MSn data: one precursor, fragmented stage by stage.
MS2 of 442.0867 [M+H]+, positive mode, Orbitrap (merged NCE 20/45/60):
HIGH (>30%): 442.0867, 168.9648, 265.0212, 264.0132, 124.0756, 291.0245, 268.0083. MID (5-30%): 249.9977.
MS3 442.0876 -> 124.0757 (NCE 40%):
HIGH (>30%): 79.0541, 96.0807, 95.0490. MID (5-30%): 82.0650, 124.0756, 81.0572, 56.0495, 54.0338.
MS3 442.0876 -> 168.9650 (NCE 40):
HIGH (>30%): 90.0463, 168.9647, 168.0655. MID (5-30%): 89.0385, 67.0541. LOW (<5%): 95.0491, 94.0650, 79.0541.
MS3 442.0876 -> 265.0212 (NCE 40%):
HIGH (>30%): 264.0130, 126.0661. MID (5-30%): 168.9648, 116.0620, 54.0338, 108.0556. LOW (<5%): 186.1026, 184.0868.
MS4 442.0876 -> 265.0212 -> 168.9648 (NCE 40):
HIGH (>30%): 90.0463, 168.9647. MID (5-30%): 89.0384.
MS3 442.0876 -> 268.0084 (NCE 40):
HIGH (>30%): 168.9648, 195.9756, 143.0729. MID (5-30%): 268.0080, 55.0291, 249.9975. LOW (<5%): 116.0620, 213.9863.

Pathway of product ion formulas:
C20H21BrN5O2+ -(C13H11BrN4O)-> C7H10NO+
C20H21BrN5O2+ -(C13H15N5O2)-> C7H6Br+
Empirical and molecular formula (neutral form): C20H20BrN5O2. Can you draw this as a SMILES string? O=C(c1noc2c1CCCC2)N1CCn2c(Cc3cccc(Br)c3)nnc2C1.
